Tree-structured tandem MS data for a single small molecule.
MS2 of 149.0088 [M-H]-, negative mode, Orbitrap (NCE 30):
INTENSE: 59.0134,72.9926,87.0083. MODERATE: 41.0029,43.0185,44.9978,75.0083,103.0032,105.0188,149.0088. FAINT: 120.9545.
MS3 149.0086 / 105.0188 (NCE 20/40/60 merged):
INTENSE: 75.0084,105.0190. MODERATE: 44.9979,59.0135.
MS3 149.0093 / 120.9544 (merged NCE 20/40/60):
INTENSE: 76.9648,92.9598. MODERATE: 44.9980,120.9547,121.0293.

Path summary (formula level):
C4H5O6-, minus CO2 gives C3H5O4-
Formula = C4H6O6
Name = Tartaric acid
Smiles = OC(C(=O)O)C(O)C(=O)O
Reported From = Punica granatum, Vitis vinifera, among others
